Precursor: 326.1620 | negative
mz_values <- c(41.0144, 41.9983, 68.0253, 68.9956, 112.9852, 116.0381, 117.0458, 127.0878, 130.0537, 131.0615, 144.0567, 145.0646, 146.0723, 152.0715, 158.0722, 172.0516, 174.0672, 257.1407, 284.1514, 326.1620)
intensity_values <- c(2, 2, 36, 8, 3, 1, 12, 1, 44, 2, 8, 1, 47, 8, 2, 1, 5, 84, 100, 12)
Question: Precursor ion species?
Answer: [M-H]-
Question: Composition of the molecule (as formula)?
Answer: C17H21N5O2
Question: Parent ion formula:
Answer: C17H20N5O2-
Question: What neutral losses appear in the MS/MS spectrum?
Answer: C2H2O (ketene) to 284.1514
Question: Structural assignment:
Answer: CC(=O)N1CCCCC1C(=O)NCc1cccc(-n2cncn2)c1
Question: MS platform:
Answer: Orbitrap ID-X, MSn scans merged into one pseudo-MS2
Question: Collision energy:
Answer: merged NCE 20/30/40/60
